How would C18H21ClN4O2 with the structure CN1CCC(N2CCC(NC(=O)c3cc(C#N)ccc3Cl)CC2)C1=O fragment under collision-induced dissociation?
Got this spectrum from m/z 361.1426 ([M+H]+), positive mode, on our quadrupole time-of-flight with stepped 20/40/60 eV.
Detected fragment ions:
≤ 5 %: m/z 82.066
5–30 %: m/z 99.092, 110.097, 163.991, 181.134, 233.048, 247.064
> 30 %: m/z 127.087, 290.106, 361.144
CCS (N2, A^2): 188.4
